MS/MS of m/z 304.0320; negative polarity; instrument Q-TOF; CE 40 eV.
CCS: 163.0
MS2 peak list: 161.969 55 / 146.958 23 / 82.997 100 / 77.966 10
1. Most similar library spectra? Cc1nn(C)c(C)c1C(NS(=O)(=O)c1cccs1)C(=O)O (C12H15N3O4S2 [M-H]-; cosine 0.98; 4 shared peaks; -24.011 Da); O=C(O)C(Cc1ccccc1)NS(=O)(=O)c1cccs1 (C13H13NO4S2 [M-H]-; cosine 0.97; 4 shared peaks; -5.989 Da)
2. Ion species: [M-H]-
3. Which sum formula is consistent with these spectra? C11H15NO5S2
4. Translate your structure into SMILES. O=C(O)C(NS(=O)(=O)c1cccs1)C1CCOCC1
5. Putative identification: 2-(oxan-4-yl)-2-(thiophene-2-sulfonamido)acetic acid
